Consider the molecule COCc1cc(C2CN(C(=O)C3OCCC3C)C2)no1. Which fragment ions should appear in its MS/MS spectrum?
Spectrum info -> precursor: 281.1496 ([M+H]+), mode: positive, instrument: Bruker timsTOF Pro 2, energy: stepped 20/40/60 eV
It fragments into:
- Dominant (30-100%): 85.065, 169.098, 281.150
- Intermediate (5-30%): 129.046, 140.071, 253.156
- Minor (0-5%): 109.077
CCS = 166.2
